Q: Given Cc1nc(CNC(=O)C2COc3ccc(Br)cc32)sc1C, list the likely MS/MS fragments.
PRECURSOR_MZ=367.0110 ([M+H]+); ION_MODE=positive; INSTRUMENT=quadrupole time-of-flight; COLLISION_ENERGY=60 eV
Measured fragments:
w [<5%]	168.965 [C7H6Br+]
m [5-30%]	70.996 85.011 89.039 [C7H5+] 90.047 [C7H6+]
s [>30%]	86.019 118.042 [C8H6O+] 126.037 [C6H8NS+]
